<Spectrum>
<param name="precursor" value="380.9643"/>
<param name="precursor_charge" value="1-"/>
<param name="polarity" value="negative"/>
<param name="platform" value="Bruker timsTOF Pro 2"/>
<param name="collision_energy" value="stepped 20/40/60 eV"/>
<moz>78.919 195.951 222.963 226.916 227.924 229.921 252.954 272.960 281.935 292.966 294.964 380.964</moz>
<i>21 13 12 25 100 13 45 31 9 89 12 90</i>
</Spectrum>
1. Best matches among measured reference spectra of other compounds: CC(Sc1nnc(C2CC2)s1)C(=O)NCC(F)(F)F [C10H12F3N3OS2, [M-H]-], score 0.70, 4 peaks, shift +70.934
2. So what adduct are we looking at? [M-H]-
3. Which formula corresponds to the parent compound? C11H10BrF3N4OS
4. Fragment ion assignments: 227.924 C6H3BrN3S-, 195.951 C6H3BrN3-, 78.919 Br-
5. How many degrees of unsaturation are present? 7
6. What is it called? 2-({6-bromo-3H-imidazo[4,5-b]pyridin-2-yl}sulfanyl)-N-(2,2,2-trifluoroethyl)propanamide
7. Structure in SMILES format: c1(SC(C)C(=O)NCC(F)(F)F)nc2cc(Br)cnc2[nH]1
